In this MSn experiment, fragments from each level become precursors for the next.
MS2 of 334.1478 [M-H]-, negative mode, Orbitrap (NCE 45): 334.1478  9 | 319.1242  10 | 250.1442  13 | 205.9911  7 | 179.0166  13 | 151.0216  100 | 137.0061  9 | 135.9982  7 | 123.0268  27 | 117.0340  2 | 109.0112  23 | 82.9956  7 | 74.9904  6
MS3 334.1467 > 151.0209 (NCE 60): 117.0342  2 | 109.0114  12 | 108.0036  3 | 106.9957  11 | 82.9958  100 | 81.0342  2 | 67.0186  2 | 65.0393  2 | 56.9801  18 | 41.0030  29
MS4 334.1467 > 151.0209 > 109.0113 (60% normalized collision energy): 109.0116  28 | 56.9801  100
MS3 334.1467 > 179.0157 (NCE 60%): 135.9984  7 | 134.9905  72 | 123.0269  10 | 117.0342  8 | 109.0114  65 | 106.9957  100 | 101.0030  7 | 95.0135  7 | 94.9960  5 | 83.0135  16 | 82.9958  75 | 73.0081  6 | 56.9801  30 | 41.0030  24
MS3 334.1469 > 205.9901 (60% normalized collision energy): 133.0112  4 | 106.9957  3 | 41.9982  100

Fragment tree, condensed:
C18H24NO3S- -(C9H20)-> C9H4NO3S-
Molecular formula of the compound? C18H25NO3S. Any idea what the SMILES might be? CCCCC(CC)CN1C(=O)C(O)=C(C(C)=O)C1c1cccs1.
